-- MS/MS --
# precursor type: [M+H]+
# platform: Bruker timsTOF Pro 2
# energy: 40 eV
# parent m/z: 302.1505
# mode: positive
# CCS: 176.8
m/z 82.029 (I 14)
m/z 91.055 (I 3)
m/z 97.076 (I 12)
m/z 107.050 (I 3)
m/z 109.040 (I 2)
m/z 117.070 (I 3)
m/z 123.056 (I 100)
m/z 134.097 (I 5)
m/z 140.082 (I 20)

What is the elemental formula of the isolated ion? C16H20N3O3+
What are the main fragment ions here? 140.082 C6H10N3O+; 134.097 C9H12N+; 123.056 C6H7N2O+; 97.076 C5H9N2+; 82.029 C4H4NO+
Fragment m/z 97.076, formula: C5H9N2+
Identify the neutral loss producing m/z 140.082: C10H10O2
What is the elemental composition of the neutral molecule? C16H19N3O3
Sum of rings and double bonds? 9
Detected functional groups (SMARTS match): carboxylic acid, amide, benzene ring, pyrazole
Top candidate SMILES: CCC(NC(=O)c1cn(C)nc1C)(C(=O)O)c1ccccc1
